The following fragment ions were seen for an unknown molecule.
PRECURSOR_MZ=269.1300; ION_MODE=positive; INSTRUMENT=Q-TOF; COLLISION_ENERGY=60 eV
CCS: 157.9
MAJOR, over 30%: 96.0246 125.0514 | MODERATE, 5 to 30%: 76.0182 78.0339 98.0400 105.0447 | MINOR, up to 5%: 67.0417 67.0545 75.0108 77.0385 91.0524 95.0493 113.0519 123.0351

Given [M+H]+, one obtains M = 269.1300 - 1.0073 = 268.1227 Da.
Elemental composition C13H17FN2O3 (+1.5 ppm, RDBE 6), picked from 20 formulas within 10 ppm.
Which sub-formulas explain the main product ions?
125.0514 C6H6FN2+, loss of C7H12O3
105.0447 C6H5N2+, loss of C7H13FO3
98.0400 C5H5FN+, loss of C8H13NO3
96.0246 C5H3FN+, loss of C8H15NO3
95.0493 C6H7O+, loss of C7H11FN2O2
78.0339 C5H4N+, loss of C8H14FNO3
76.0182 C5H2N+, loss of C8H16FNO3
75.0108 C5HN+, loss of C8H17FNO3
Answer: C13H17FN2O3, C(Nc1ncccc1F)C(C(=O)O)C1CCOCC1
